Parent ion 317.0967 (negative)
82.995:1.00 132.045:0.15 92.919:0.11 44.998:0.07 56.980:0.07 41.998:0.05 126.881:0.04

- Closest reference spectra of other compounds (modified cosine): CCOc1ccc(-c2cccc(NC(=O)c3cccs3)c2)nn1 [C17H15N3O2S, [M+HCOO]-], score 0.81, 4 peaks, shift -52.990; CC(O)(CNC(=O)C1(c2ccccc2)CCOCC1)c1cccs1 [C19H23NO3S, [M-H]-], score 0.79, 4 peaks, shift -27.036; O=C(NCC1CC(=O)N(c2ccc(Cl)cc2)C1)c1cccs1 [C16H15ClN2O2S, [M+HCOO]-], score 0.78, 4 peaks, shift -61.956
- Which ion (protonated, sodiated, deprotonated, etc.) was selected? [M-H]-
- Composition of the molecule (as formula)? C16H18N2O3S
- Telltale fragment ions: 41.998 = cyanate
- Structure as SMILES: C(=O)(Cc1ccc(NC(=O)c2ccsc2)cc1)NCCOC
- MS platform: Orbitrap ID-X
- CE: NCE 60
